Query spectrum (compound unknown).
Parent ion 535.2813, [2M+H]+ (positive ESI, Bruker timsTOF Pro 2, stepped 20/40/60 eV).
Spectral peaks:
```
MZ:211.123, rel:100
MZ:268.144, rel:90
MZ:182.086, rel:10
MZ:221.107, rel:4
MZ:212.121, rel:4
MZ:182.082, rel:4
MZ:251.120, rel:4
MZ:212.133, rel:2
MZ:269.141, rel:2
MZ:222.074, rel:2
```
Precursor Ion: C32H35N6O2+
Formula: C16H17N3O
Rdbe: 10
Name: 2-amino-N-(9-ethyl-9H-carbazol-3-yl)acetamide
Smiles: CCn1c2ccccc2c2cc(NC(=O)CN)ccc21
